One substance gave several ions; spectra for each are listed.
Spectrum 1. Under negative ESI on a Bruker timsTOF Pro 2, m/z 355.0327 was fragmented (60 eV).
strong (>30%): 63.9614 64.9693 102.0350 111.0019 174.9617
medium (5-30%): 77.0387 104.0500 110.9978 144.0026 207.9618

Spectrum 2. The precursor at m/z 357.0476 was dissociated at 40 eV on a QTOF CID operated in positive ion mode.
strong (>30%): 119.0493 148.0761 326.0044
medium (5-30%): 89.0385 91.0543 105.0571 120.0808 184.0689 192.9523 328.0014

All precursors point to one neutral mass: 356.0400 from 355.0327 as [M-H]-, 356.0403 from 357.0476 as [M+H]+.
Formula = C15H14ClFN2O3S
Fragments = from the [M-H]- precursor, 104.0500 C7H6N-; 102.0350 C7H4N-; 77.0387 C6H5-; 64.9693 HO2S-; 63.9614 O2S-
Smiles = CNC(=O)c1cccc(CNS(=O)(=O)c2cccc(Cl)c2F)c1
Name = 3-[(3-chloro-2-fluorobenzenesulfonamido)methyl]-N-methylbenzamide
